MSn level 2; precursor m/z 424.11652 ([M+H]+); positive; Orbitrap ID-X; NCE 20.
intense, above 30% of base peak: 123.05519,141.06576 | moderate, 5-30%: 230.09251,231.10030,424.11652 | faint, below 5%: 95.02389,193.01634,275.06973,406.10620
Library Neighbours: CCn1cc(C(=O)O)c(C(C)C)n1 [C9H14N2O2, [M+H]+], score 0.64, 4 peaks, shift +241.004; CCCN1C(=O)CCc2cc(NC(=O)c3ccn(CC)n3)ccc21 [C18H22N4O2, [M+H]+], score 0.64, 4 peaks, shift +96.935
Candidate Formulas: C19H19F6NOS (+0.2 ppm), C12H19F5N5O4P (-0.6 ppm), C13H21F4N3O6S (+1.2 ppm), C21H18ClN5O3 (-1.4 ppm), C19H22NO8P (+2.2 ppm); 104 CHNOPSFCl formulas within 5 ppm
Formula: C21H18ClN5O3
Precursor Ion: C21H19ClN5O3+
Smiles: CCn1ccc(C(=O)Nc2ccc(OCc3nnc(-c4ccc(Cl)cc4)o3)cc2)n1
Name: N-(4-{[5-(4-CHLOROPHENYL)-1,3,4-OXADIAZOL-2-YL]METHOXY}PHENYL)-1-ETHYL-1H-PYRAZOLE-3-CARBOXAMIDE
